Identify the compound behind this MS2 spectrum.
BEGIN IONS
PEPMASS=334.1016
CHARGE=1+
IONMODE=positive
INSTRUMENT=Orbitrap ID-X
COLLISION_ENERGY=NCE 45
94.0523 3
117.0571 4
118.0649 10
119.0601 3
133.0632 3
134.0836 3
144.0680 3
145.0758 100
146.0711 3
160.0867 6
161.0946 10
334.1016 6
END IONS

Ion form [M+H]+; neutral M computed as 334.1016 - 1.0073 = 333.0943.
36 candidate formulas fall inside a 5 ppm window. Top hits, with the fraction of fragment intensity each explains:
C16H16FN3O2S -1.2 ppm, 100%
C14H10F3N7 -2.0 ppm, 100%
C13H14F3N3O4 +2.1 ppm, 100%
C19H15N3OS +2.2 ppm, 100%
C11H11N9O4 +2.8 ppm, 100%
C16H16FN3O2S and C14H10F3N7 tie on the fragments. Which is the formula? C16H16FN3O2S (-1.2 ppm, RDBE 10).
Which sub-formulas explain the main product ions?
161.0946 C9H11N3+, loss of C7H6FO2S
160.0867 C9H10N3+, loss of C7H7FO2S
146.0711 C8H8N3+, loss of C8H9FO2S
145.0758 C9H9N2+, loss of C7H8FNO2S
134.0836 C8H10N2+, loss of C8H7FNO2S
118.0649 C8H8N+, loss of C8H9FN2O2S
117.0571 C8H7N+, loss of C8H10FN2O2S
This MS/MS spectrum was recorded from Cc1cc(S(=O)(=O)N2C3CCC2c2cncnc2C3)ccc1F, which has the formula C16H16FN3O2S.
